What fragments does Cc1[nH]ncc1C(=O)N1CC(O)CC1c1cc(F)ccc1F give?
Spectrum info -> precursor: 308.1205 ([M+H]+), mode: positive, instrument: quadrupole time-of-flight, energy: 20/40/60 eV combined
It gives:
- 30-100%: 109.0401 [C5H5N2O+]; 308.1210 [C15H16F2N3O2+]
- 5-30%: 182.0785 [C10H10F2N+]; 200.0891 [C10H12F2NO+]
- 0-5%: 82.0291 [C4H4NO+]; 165.0513 [C10H7F2+]
Collision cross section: 166.4
